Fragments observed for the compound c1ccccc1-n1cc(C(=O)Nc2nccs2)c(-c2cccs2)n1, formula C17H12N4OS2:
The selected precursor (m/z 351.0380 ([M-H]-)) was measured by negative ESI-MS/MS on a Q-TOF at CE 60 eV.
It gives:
74.003, 14 / 92.050, 19 / 97.994, 17 (C3H2N2S-) / 107.991, 26 / 116.050, 17 / 141.046, 62 (C9H5N2-) / 143.062, 42 (C9H7N2-) / 144.999, 7 / 148.011, 11 (C7H4N2S-) / 149.018, 100 (C7H5N2S-) / 173.005, 9 / 191.062, 12 / 216.057, 8 / 223.034, 39 (C13H7N2S-) / 225.049, 70 (C13H9N2S-) / 250.044, 49 (C14H8N3S-)
